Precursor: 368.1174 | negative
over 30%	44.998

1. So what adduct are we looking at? [M+Cl]-
2. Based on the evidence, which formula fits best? C20H19N3O2
3. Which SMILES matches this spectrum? O=C(Nc1cnn(Cc2ccccc2)c1)C1CCOc2ccccc21
4. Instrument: Orbitrap ID-X
5. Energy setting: 15% (normalized)
